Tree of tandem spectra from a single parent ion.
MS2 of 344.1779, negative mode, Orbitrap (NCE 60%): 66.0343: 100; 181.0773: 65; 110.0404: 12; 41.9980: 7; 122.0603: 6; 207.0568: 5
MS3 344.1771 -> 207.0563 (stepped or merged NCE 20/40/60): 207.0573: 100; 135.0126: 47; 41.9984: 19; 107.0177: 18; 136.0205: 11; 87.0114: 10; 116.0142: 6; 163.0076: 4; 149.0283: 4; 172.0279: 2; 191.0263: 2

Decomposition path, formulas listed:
C19H23FN3O2- -(C6H16FNO)-> C13H7N2O-
adduct: [M-H]-
formula: C19H24FN3O2
smiles: CC(C)CC(C(=O)Nc1ccc(F)c(C(=O)N(C)C)c1)n1cccc1
